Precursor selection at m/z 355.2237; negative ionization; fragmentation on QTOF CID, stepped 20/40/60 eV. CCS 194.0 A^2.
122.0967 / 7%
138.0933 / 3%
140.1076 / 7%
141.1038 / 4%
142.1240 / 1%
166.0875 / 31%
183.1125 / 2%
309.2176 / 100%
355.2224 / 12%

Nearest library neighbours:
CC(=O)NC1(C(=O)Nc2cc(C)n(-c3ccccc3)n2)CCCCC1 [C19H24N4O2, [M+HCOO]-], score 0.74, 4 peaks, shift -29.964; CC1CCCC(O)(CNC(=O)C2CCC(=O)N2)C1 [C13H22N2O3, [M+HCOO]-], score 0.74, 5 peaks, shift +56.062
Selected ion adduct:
[M+HCOO]-
Write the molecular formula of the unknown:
C17H30N2O3
Main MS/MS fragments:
309.2176 C17H29N2O3-, 166.0875 C9H12NO2-, 141.1038 C7H13N2O-, 140.1076 C8H14NO-, 138.0933 C8H12NO-, 122.0967 C8H12N-
So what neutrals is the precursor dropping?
CH2O2 (formic acid from the adduct) to 309.2176
Structure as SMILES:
CCCC1(CO)CCN(C(=O)C2(NC(C)=O)CCCCC2)C1
